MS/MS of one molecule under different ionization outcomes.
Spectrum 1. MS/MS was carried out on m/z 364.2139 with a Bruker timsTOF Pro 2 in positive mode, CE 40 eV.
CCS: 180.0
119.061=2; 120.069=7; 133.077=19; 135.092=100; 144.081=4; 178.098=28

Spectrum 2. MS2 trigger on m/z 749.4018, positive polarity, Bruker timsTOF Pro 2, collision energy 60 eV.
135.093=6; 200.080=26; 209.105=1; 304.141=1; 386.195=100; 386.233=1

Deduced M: 363.2066 from 364.2139 as [M+H]+; 363.2063 from 749.4018 as [2M+Na]+.
Which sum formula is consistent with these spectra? C21H25N5O
Fragment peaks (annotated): from the [M+H]+ precursor, 178.098 C9H12N3O+, 144.081 C10H10N+, 135.092 C8H11N2+, 133.077 C8H9N2+, 120.069 C7H8N2+
Annotated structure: Cn1ccnc1C(NC(=O)N1CCCn2c(cc3ccccc32)C1)C1CC1
